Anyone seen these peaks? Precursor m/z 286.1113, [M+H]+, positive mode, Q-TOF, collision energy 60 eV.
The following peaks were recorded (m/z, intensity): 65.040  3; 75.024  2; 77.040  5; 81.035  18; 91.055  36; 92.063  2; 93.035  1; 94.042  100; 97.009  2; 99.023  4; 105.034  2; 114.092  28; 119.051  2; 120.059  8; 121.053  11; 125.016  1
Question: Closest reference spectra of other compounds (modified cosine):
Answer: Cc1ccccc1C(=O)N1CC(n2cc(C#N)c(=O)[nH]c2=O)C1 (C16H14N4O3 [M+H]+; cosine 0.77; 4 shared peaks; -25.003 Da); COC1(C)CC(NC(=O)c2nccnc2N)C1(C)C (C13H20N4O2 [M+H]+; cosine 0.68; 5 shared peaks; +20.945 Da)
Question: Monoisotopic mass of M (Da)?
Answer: 285.1035
Question: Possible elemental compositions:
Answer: C11H13F2N5O2 (+1.0 ppm), C13H19NO4S (+1.9 ppm), C14H12FN5O (+5.0 ppm), C7H20N5O3PS (+5.5 ppm); 27 CHNOPSFCl formulas within 10 ppm
Question: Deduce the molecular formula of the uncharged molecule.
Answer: C13H19NO4S
Question: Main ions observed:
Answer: 114.092 C6H12NO+, 94.042 C6H6O+, 91.055 C7H7+
Question: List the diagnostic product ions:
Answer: 77.040 = phenyl
Question: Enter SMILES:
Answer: CCCC(=O)NCCOc1ccc(S(C)(=O)=O)cc1
